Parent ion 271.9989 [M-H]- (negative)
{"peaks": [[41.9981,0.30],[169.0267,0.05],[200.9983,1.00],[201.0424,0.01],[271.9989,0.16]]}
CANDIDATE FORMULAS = C8H13ClFNO2S2 (+0.5 ppm), C7H13FNO3PS2 (+1.2 ppm), C11H6F3NO2S (-3.5 ppm); 20 CHNOPSFCl formulas within 5 ppm
FORMULA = C11H6F3NO2S
PRECURSOR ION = C11H5F3NO2S-
FRAGMENTS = 200.9983 C9H4F3S-; 169.0267 C9H4F3-; 41.9981 CNO-
SMILES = O=C1NC(=O)C(=Cc2cccc(C(F)(F)F)c2)S1
NAME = TCS-PIM-1-4a
INSTRUMENT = Orbitrap ID-X
COLLISION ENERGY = NCE 30
